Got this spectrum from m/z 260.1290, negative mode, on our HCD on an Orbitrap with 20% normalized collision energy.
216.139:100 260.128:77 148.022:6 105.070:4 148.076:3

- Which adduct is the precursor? [M-H]-
- What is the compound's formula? C15H19NO3
- Composition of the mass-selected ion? C15H18NO3-
- Which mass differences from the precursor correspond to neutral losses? CO2 (carbon dioxide) to 216.139
- Annotation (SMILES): Cc1cccc(C)c1C(=O)N1CCCC(C(=O)O)C1
